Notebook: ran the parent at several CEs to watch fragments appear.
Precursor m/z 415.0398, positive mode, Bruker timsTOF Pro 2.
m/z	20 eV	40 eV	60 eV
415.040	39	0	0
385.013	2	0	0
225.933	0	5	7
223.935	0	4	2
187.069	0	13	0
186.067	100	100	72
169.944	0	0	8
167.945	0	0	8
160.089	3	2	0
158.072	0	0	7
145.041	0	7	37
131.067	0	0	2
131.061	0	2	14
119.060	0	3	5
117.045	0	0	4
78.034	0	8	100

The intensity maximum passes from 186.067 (C10H8N3O+) at low energy to 78.034 (C5H4N+) at high energy.
ADDUCT	[M+H]+
FRAGMENTS	186.067 C10H8N3O+; 78.034 C5H4N+
FORMULA	C18H15BrN4O3
SMILES	c1(C(=O)OC)cc(Br)ccc1NC(=O)c1cnn(-c2ccccn2)c1C
NAME	methyl 5-bromo-2-[5-methyl-1-(pyridin-2-yl)-1H-pyrazole-4-amido]benzoate
